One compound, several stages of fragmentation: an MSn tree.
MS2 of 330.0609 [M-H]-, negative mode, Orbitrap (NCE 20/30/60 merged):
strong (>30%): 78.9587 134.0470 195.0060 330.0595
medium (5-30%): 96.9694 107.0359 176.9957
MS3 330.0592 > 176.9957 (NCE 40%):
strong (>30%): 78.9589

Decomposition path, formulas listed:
C10H13N5O6P- -(C5H7N5O)-> C5H6O5P-
What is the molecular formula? C10H14N5O6P
Assign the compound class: Nucleosides, nucleotides, and analogues > Purine nucleotides > Purine deoxyribonucleotides
Report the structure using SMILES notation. Nc1ncnc2c1ncn2C1CC(O)C(COP(=O)(O)O)O1
Genus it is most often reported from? Homo
